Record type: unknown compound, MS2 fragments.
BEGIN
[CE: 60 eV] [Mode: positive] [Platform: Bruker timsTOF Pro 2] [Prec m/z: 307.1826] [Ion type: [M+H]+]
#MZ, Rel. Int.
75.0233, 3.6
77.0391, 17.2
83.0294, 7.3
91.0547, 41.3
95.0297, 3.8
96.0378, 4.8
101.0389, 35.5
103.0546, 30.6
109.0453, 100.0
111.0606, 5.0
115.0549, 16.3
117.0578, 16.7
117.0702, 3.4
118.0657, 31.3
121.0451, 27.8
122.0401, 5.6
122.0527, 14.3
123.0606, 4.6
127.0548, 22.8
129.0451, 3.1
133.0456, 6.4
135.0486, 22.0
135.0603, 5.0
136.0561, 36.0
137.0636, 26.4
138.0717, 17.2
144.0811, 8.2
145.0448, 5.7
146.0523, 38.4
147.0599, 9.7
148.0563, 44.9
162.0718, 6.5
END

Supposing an [M+H]+ ion, M works out to 307.1826 - 1.0073 = 306.1753 Da.
Mass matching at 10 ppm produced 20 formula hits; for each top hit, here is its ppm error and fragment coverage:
C10H23FN8S +0.9 ppm, 42%
C17H23FN2O2 +3.2 ppm, 100%
C10H20F2N8O +8.2 ppm, 51%
C12H21F3N6 -8.7 ppm, 54%
C22H23F -10.0 ppm, 65%
Result: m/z 148.0563 explained (C9H7FN+, C17H23FN2O2); not explained (C22H23F).
C17H23FN2O2 was retained as the molecular formula: +3.2 ppm, RDBE 7, best fragment agreement.
Fragments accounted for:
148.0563 C9H7FN+, loss of C8H17NO2
146.0523 C10H7F+, loss of C7H17N2O2
137.0636 C8H8FN+, loss of C9H16NO2
136.0561 C8H7FN+, loss of C9H17NO2
121.0451 C8H6F+, loss of C9H18N2O2
109.0453 C7H6F+, loss of C10H18N2O2; fluorobenzyl
103.0546 C8H7+, loss of C9H17FN2O2
101.0389 C8H5+, loss of C9H19FN2O2
91.0547 C7H7+, loss of C10H17FN2O2; benzyl/tropylium
Suggested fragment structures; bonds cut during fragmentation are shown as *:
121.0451 *CC(*)c1cccc(F)c1
109.0453 *C(*)c1cccc(F)c1
Assigned: N-(2-cyclobutylethyl)-2-(3-fluorophenyl)morpholine-4-carboxamide / C17H23FN2O2 / O=C(NCCC1CCC1)N1CCOC(c2cccc(F)c2)C1
